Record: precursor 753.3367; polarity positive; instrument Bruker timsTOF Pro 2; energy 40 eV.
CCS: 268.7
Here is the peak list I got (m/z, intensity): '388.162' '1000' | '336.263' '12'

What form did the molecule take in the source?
[2M+Na]+
MolecularFormula:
C21H23N3O3
